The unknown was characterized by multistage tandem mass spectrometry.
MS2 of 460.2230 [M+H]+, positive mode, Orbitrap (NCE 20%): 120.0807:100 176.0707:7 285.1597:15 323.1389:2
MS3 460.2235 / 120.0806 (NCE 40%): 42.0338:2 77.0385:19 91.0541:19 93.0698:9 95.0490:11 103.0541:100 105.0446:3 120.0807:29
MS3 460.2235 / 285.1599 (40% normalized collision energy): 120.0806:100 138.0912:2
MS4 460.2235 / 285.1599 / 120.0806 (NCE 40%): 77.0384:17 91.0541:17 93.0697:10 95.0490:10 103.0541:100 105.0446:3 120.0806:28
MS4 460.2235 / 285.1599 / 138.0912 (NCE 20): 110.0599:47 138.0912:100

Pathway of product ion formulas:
C27H30N3O4+, minus C19H20N2O4 gives C8H10N+
C27H30N3O4+, minus C10H9NO2 gives C17H21N2O2+, minus C9H11NO2 gives C8H10N+
C27H30N3O4+, minus C10H9NO2 gives C17H21N2O2+, minus C9H9NO gives C8H12NO+
formula: C27H29N3O4
smiles: CCOc1ccc(NC(=O)C(Cc2ccccc2)NC(=O)CNC(=O)c2ccc(C)cc2)cc1
